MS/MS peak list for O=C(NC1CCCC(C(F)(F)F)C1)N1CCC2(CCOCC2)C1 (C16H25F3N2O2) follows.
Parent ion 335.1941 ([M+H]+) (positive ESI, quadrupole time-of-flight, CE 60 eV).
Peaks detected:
s 30-100%: m/z 77.039 79.054 81.070 91.054 95.086 109.045 111.061 138.092 142.123
m 5-30%: m/z 96.081 105.070 131.067
CCS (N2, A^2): 181.7
